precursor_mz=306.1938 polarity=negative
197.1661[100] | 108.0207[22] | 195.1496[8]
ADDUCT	[M-H]-
FORMULA	C15H25N5O2
SMILES	CC(NC(=O)C1CCN(C(=O)Nc2cn[nH]c2)CC1)C(C)C
INSTRUMENT	Bruker timsTOF Pro 2
COLLISION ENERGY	20/40/60 eV combined
CCS	170.5
